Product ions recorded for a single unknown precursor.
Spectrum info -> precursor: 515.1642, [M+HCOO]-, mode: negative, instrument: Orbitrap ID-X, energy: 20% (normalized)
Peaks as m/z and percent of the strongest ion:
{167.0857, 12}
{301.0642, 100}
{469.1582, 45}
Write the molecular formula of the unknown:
C28H26N2O3S
In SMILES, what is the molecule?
O=C(Nc1ccc(S(=O)(=O)NCCc2ccccc2)cc1)C(c1ccccc1)c1ccccc1
